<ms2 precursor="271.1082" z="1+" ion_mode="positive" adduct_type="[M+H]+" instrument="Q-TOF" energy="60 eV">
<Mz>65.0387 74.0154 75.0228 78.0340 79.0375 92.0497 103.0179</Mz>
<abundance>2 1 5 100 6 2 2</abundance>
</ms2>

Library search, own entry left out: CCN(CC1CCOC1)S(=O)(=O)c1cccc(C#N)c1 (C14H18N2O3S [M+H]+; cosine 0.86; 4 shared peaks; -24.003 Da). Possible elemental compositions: C15H14N2O3 (+1.8 ppm), C15H17ClF2 (+8.3 ppm), C10H20F2N2S2 (-9.9 ppm); 29 CHNOPSFCl formulas within 10 ppm. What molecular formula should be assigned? C15H14N2O3. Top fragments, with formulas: 78.0340 C5H4N+, 75.0228 C6H3+. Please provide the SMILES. O=C(Nc1ccc(C(=O)OCC)cc1)c1ccccn1.
